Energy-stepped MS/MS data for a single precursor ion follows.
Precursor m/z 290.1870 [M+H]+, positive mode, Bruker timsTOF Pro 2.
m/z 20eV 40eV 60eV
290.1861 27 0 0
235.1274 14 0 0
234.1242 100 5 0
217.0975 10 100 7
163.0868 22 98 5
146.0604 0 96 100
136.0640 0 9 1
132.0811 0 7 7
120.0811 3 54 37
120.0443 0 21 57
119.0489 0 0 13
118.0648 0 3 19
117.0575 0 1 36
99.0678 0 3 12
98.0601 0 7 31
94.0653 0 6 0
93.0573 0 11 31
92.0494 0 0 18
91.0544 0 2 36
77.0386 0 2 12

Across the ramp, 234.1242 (C12H16N3O2+) is the base peak at the low end and 146.0604 (C9H8NO+) at the high end.
- Which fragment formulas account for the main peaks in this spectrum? 234.1242 C12H16N3O2+, 217.0975 C12H13N2O2+, 163.0868 C9H11N2O+, 146.0604 C9H8NO+, 120.0811 C8H10N+, 120.0443 C7H6NO+, 118.0648 C8H8N+, 117.0575 C8H7N+
- What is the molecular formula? C16H23N3O2
- Please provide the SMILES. CN1CCC(Nc2ccc(C(=O)NC(C)(C)C)cc2)C1=O
